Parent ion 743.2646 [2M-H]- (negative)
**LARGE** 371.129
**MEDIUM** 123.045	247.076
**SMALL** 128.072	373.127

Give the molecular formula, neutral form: C16H24N2O6S. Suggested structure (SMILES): COc1cccc(OC(C)CNS(=O)(=O)N2CCC(C(=O)O)CC2)c1. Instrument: Bruker timsTOF Pro 2. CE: 40 eV. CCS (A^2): 259.6.
